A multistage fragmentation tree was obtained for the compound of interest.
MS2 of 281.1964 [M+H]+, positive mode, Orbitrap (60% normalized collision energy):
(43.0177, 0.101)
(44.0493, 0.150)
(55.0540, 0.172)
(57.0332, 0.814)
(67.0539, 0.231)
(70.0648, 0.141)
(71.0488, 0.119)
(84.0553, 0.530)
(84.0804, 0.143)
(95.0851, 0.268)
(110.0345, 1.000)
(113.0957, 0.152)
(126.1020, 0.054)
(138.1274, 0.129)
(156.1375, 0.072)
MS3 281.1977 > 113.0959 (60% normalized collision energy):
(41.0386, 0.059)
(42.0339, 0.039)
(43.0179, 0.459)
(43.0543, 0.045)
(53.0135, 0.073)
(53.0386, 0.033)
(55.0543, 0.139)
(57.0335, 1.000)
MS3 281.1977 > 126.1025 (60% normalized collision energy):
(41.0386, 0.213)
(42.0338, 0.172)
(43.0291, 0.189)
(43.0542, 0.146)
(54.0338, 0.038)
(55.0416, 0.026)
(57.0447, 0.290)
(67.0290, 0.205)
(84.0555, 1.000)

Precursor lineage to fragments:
C14H25N4O2+ -(C7H12N4O)-> C7H13O+
C14H25N4O2+ -(C8H13NO2)-> C6H12N3+
Formula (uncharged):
C14H24N4O2
Elucidated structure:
CC(NC(=O)Nc1ccn(C(C)C)n1)C1CCCCO1
